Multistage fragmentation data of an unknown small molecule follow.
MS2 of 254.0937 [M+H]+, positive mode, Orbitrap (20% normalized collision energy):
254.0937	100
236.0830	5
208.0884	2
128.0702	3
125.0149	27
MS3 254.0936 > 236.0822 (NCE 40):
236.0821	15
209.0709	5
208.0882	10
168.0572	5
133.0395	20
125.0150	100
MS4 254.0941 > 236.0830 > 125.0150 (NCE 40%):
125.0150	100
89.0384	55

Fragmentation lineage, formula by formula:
C13H17ClNO2+ -(H2O)-> C13H15ClNO+ -(C6H9NO)-> C7H6Cl+
- Which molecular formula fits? C13H16ClNO2
- Please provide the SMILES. O=C(O)C1CCCN(Cc2ccccc2Cl)C1
